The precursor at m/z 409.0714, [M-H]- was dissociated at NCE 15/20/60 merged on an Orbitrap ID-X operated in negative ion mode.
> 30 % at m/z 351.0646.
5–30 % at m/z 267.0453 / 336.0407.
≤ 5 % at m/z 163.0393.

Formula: C20H14F4O5
Smiles: CCc1cc2c(=O)c(-c3ccc(F)cc3)c(C(F)(F)F)oc2cc1OCC(=O)O
